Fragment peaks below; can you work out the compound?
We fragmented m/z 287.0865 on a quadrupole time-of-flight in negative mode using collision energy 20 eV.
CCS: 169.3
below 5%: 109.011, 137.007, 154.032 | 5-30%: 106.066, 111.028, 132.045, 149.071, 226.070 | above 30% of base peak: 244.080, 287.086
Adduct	[M-H]-
Neutral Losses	CHNO (isocyanic acid) to 244.080
Formula	C15H16N2O2S
Smiles	NC(=O)Cc1ccccc1NC(=O)CCc1ccsc1
